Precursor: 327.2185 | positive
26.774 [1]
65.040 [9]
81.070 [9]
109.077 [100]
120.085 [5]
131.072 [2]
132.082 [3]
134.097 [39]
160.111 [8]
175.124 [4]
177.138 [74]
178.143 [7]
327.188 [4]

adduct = [M+H]+
formula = C19H26N4O
groups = amide, aniline nitrogen, benzene ring, piperazine, pyrazole
smiles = Cc1cccc(N2CCN(C(=O)CC(C)c3cnn(C)c3)CC2)c1
instrument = Bruker timsTOF Pro 2
collision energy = 40 eV
ccs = 248.0
